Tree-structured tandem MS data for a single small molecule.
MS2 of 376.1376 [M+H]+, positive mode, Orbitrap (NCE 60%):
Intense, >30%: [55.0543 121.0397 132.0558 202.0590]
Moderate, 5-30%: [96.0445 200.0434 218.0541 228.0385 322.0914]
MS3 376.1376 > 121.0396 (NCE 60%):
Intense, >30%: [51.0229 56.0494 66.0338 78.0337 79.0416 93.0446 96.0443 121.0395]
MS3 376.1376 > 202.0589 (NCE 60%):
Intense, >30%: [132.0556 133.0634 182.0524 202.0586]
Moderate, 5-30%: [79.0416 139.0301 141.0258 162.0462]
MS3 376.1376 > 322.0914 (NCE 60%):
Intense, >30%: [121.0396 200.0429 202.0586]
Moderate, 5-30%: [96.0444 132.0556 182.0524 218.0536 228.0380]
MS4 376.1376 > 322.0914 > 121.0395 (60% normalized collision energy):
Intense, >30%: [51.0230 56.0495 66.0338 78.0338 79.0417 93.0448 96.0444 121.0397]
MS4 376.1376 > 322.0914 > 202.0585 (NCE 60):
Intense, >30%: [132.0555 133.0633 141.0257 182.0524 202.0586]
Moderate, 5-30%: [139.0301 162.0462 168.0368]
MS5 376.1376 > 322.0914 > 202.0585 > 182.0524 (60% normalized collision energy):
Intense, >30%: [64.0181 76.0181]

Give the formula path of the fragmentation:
C18H17F3N5O+ -(C12H12F3N3)-> C6H5N2O+
C18H17F3N5O+ -(C10H10N2O)-> C8H7F3N3+
C18H17F3N5O+ -(C4H6)-> C14H11F3N5O+ -(C8H6F3N3)-> C6H5N2O+
C18H17F3N5O+ -(C4H6)-> C14H11F3N5O+ -(C6H4N2O)-> C8H7F3N3+ -(FH)-> C8H6F2N3+
Question: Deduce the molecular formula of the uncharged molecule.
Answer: C18H16F3N5O
Question: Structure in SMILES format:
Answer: Cn1c(C(F)(F)F)nc2cncc(C(=O)N(CC3CC3)c3cccnc3)c21
